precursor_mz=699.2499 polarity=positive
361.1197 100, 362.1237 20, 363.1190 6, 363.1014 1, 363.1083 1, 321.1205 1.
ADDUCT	[2M+Na]+
NEUTRAL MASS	338.1300
FORMULA	C16H22N2O4S
INSTRUMENT	Bruker timsTOF Pro 2
COLLISION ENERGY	40 eV
CCS	258.0
